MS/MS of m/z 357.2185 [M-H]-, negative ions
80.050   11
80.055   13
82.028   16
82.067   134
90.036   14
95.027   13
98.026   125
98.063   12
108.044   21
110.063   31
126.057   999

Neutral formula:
C21H30N2O3
Structure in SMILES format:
Cc1ccc(CCC2CCN(C(=O)CN3CCCC3C(=O)O)CC2)cc1
MS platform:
Bruker timsTOF Pro 2
Energy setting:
60 eV
Collision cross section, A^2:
200.1
